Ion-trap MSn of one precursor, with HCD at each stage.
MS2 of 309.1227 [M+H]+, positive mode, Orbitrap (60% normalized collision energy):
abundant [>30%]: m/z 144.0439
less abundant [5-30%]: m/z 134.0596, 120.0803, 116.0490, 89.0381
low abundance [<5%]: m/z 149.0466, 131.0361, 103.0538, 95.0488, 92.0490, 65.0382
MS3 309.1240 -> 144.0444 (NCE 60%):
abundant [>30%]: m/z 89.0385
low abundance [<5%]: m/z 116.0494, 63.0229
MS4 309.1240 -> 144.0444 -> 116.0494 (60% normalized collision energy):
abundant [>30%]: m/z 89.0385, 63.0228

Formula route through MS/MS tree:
C18H17N2O3+ -(C9H11NO2)-> C9H6NO+ -(CO)-> C8H6N+
Formula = C18H16N2O3
Smiles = C(=O)(NC(Cc1ccccc1)C(=O)O)c1cc2ccccc2[nH]1
